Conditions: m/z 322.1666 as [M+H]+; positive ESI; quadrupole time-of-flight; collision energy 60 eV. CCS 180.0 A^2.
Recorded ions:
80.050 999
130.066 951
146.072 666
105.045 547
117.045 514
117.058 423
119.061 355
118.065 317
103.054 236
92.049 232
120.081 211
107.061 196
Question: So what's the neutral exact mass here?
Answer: 321.1590
Question: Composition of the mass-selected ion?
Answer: C18H20N5O+
Question: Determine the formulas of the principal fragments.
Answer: 146.072 C8H8N3+; 130.066 C9H8N+; 80.050 C5H6N+
Question: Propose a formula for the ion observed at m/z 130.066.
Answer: C9H8N+
Question: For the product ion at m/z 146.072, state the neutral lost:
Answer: C10H12N2O
Question: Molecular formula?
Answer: C18H19N5O
Question: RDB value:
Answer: 12
Question: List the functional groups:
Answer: lactam, nitrile, pyridine
Question: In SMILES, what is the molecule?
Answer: Cc1ccnc(NCC2CC(=O)N(C)C2c2ccncc2)c1C#N
